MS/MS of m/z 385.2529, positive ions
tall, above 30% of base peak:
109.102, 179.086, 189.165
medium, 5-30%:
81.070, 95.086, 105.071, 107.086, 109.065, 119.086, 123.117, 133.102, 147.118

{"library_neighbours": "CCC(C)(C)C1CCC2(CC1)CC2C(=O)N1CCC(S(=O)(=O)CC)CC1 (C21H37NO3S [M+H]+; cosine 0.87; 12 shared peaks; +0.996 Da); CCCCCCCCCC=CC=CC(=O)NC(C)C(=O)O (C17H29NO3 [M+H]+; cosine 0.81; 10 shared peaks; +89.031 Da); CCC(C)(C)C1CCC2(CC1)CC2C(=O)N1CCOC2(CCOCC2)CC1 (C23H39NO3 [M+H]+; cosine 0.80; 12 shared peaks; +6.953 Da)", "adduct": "[M+H]+", "formula": "C20H36N2O3S", "precursor_ion": "C20H37N2O3S+", "fragments": "189.165 C14H21+, 123.117 C9H15+, 109.102 C8H13+, 95.086 C7H11+, 81.070 C6H9+", "smiles": "CCC(C)(C)C1CCC2(CC1)CC2C(=O)N1CCCN(S(C)(=O)=O)CC1", "instrument": "Bruker timsTOF Pro 2", "collision_energy": "40 eV", "ccs": "196.3"}
